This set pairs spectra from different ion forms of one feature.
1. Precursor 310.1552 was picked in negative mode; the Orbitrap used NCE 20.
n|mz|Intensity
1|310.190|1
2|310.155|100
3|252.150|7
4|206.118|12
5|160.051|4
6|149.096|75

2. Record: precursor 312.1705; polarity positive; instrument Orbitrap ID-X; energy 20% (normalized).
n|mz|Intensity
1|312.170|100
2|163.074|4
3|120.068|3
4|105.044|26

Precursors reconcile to 311.1625 from 310.1552 as [M-H]-, 311.1632 from 312.1705 as [M+H]+.
- Best-fit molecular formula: C18H21N3O2
- Which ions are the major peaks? from the [M+H]+ precursor, 163.074 C8H9N3O+, 105.044 C6H5N2+
- Proposed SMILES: CC(C)(C)c1ccccc1OCC(=O)NN=Cc1ccncc1
